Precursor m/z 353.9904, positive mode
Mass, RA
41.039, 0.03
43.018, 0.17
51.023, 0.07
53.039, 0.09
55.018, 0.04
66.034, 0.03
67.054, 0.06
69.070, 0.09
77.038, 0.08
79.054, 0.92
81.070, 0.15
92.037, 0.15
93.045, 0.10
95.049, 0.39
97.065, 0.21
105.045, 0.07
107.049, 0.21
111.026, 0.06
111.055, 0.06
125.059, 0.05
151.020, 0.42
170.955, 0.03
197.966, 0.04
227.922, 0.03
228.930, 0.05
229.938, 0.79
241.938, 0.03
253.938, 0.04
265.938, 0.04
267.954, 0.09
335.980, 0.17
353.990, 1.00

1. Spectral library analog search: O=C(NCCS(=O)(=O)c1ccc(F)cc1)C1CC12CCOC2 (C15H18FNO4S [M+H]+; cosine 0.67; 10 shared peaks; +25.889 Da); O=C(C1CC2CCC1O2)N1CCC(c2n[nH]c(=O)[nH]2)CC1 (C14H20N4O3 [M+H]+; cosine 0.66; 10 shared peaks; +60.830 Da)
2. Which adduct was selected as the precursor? [M+H]+
3. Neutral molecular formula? C13H12BrN3O2S
4. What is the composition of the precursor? C13H13BrN3O2S+
5. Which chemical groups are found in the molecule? lactone; thioether; pyridine; imidazole; aryl bromide
6. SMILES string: O=C1OC(CSc2nc3ncc(Br)cc3[nH]2)CC12CC2
7. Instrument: Orbitrap ID-X, MSn scans merged into one pseudo-MS2
8. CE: merged NCE 20/40/45/60
